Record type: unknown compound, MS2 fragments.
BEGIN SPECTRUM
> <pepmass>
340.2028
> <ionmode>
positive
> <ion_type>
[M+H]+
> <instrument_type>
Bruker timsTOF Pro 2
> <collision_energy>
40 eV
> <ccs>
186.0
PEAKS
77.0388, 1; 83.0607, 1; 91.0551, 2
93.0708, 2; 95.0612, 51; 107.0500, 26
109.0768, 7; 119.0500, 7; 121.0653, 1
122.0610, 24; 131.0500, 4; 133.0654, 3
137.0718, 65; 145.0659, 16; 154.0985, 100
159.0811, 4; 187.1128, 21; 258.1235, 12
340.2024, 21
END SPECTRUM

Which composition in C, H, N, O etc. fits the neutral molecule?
C20H25N3O2
Q: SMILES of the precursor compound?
Cn1cncc1CCC(=O)NC1CC2(CCCC2)Oc2ccccc21
So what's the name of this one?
N-{3,4-dihydrospiro[1-benzopyran-2,1'-cyclopentan]-4-yl}-3-(1-methyl-1H-imidazol-5-yl)propanamide
